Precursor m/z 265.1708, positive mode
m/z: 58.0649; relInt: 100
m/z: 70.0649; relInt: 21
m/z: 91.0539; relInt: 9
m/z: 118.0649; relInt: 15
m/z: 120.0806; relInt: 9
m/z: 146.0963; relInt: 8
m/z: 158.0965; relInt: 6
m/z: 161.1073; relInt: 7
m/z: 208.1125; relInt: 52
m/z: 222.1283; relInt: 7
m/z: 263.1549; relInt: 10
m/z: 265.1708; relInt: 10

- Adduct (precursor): [M+H]+
- Possible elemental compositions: C15H21FN2O (-1.0 ppm), C18H20N2 (+3.3 ppm), C17H25Cl (-3.6 ppm), C8H18F2N8 (+4.8 ppm)
- Which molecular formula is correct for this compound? C18H20N2
- Major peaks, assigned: 208.1125 C15H14N+; 118.0649 C8H8N+; 91.0539 C7H7+; 70.0649 C4H8N+; 58.0649 C3H8N+
- Marker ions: 91.0539 = benzyl/tropylium
- What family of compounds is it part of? Dibenzazepines
- Identify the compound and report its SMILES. CN1CCN2c3ccccc3Cc3ccccc3C2C1
- Any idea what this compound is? mianserin
- Instrument: Orbitrap ID-X
- Energy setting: NCE 45
